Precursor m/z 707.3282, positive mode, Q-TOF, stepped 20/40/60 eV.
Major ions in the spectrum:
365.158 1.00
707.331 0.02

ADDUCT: [2M+Na]+
FORMULA: C18H22N4O3
FRAGMENTS: 365.158 C18H22N4NaO3+
